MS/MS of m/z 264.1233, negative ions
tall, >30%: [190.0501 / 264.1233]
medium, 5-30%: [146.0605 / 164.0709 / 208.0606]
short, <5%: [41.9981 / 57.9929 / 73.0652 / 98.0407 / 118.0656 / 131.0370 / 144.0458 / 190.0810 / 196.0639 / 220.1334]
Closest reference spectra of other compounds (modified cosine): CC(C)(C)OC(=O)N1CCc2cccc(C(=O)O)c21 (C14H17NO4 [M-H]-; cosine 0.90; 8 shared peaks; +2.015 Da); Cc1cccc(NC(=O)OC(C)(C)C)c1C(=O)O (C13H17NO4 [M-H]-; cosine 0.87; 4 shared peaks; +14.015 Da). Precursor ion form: [M-H]-. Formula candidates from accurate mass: C12H21F2NOS (-2.3 ppm), C7H16FN7O3 (+2.7 ppm), C14H19NO4 (-3.1 ppm); 6 CHNOPSFCl formulas within 5 ppm. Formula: C14H19NO4. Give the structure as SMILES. CC(NC(=O)OC(C)(C)C)c1cccc(C(=O)O)c1. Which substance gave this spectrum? (S)-3-(1-TERT-BUTOXYCARBONYLAMINO-ETHYL)-BENZOIC ACID. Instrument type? Orbitrap ID-X. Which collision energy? NCE 20%.
